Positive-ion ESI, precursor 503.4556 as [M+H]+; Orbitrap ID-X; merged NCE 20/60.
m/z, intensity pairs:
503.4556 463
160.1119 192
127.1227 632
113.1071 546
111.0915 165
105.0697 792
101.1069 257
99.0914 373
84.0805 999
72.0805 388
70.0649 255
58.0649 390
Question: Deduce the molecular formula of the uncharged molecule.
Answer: C28H54N8
Question: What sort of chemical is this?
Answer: Benzene and substituted derivatives / Phenylmethylamines
Question: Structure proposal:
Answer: c1cc(CN2CCCNCCNCCCNCC2)ccc1CN1CCCNCCNCCCNCC1
Question: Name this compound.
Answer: Plerixafor
